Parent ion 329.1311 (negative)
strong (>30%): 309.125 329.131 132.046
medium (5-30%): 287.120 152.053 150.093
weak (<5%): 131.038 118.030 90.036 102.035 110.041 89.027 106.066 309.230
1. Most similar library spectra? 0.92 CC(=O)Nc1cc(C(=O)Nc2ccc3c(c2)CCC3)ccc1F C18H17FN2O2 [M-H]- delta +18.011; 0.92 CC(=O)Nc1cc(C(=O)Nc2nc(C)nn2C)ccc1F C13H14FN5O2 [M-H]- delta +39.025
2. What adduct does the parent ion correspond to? [M-H]-
3. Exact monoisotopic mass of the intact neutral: 330.1380
4. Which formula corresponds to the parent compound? C18H19FN2O3
5. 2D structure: CCOCc1cccc(NC(=O)c2ccc(F)c(NC(C)=O)c2)c1
6. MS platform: Bruker timsTOF Pro 2
7. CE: 20/40/60 eV combined
8. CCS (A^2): 186.5
